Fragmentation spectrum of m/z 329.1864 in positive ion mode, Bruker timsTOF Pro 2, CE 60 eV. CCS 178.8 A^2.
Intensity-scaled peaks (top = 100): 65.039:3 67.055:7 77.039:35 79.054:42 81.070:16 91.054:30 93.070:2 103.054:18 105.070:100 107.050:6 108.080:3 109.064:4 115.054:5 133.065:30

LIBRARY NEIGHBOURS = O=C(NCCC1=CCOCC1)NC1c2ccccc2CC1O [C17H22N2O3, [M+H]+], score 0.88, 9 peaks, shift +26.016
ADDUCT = [M+H]+
FORMULA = C19H24N2O3
FRAGMENTS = 105.070 C8H9+, 79.054 C6H7+, 77.039 C6H5+
GROUPS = urea; benzene ring
NAME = 1-(3,4-dihydro-2H-1-benzopyran-3-yl)-3-{4-oxaspiro[bicyclo[3.2.0]heptane-6,1'-cyclobutan]-7-yl}urea
SMILES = C1CC2C(NC(=O)NC3COc4ccccc4C3)C3(CCC3)C2O1
